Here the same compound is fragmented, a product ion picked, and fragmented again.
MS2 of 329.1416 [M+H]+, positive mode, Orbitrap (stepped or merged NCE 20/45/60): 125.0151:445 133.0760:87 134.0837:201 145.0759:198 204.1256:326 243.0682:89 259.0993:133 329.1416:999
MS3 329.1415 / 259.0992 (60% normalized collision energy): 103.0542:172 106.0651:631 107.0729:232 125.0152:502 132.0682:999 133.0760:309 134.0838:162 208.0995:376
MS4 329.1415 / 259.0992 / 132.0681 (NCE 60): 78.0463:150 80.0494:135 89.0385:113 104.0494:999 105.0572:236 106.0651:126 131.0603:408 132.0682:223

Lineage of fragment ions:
C19H22ClN2O+, minus C4H6O gives C15H16ClN2+, minus C7H8Cl gives C8H8N2+
{"formula": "C19H21ClN2O", "smiles": "CC1CCN(c2cc(N)cc(C(=O)c3ccc(Cl)cc3)c2)CC1"}
